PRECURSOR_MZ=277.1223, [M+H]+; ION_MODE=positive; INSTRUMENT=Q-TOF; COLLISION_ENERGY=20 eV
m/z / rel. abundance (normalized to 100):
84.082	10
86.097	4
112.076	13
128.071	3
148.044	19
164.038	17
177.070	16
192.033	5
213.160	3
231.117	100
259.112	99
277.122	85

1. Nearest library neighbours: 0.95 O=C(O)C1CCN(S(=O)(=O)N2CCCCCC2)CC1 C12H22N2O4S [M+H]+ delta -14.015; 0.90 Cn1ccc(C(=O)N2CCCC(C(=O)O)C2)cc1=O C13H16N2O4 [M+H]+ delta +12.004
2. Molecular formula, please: C11H20N2O4S
3. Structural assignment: O=C(O)C1CCN(S(=O)(=O)N2CCCCC2)CC1
